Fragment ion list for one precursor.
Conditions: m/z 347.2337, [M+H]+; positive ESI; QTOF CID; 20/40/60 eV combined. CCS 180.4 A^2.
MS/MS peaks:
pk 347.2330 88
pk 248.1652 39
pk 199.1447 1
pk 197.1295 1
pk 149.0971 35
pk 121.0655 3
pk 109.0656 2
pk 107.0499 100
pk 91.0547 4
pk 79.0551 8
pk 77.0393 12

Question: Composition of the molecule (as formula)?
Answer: C20H30N2O3
Question: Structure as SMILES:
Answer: c1cccc(OC(C)C)c1CN1CC(OC)CC1C(=O)N1CCCC1
